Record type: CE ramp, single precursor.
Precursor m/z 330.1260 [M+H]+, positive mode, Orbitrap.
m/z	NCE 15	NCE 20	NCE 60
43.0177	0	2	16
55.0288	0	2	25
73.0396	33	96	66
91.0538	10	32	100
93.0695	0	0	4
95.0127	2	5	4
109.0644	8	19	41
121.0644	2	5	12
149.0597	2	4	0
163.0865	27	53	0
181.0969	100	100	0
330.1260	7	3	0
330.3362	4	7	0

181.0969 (C9H13N2O2+) dominates at low energy and 91.0538 (C7H7+) at high energy.
- Interpreted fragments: 181.0969 C9H13N2O2+; 163.0865 C9H11N2O+; 121.0644 C8H9O+; 109.0644 C7H9O+; 91.0538 C7H7+; 73.0396 C2H5N2O+; 55.0288 C2H3N2+; 43.0177 C2H3O+
- Formula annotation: C17H19N3O2S
- Structure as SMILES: Cc1cccc(OCC(=O)NNC(=S)NCc2ccccc2)c1
- Library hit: 2-{[(3-methylphenyl)oxy]acetyl}-N-(phenylmethyl)hydrazinecarbothioamide
